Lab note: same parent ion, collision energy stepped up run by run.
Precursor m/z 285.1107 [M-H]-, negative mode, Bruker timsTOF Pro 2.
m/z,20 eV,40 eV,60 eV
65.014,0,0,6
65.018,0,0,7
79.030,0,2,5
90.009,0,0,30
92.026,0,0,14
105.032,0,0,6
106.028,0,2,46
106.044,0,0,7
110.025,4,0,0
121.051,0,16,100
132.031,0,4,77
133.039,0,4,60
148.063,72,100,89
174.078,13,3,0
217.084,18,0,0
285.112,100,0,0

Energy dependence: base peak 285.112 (C13H13N6O2-) at low CE -> 121.051 (C5H5N4-) at high CE.
FRAGMENTS	217.084 C9H9N6O-, 174.078 C8H8N5-, 148.063 C6H6N5-, 133.039 C7H5N2O-, 132.031 C5H2N5-, 121.051 C5H5N4-, 106.028 C6H4NO-
FORMULA	C13H14N6O2
SMILES	Cn1ncc2c(NCCNC(=O)c3ccco3)ncnc21
